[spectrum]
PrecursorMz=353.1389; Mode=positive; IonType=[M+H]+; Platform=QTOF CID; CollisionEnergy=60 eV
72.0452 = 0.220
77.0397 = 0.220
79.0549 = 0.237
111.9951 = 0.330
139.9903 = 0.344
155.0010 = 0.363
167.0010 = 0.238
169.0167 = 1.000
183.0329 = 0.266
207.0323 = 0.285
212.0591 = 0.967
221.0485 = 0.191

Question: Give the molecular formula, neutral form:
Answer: C16H21ClN4O3
Question: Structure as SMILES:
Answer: CN(C)C(=O)c1cnc(N2CC3COCCC3(C(N)=O)C2)c(Cl)c1
